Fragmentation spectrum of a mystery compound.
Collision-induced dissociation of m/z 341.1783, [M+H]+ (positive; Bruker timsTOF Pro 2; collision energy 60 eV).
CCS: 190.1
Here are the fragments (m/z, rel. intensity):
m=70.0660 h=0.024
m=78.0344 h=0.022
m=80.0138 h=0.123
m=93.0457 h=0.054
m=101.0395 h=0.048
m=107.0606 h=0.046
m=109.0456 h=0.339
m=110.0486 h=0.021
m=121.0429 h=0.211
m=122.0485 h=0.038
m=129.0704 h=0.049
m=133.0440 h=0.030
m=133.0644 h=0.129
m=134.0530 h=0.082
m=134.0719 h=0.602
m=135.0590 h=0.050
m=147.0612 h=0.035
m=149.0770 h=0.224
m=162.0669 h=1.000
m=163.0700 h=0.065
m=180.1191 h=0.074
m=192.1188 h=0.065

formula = C19H21FN4O
smiles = COc1ccc2nc(CN3CCC(c4cccc(F)c4)CC3)[nH]c2n1
name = 4-(3-fluorophenyl)-1-({5-methoxy-3H-imidazo[4,5-b]pyridin-2-yl}methyl)piperidine
